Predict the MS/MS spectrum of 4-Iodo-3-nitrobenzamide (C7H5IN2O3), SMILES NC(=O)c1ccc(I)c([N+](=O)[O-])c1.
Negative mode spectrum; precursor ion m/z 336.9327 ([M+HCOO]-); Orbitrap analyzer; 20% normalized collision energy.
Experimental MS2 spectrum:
strong (>30%): 41.9981 [CNO-] 44.9977 290.9260 [C7H4IN2O3-]
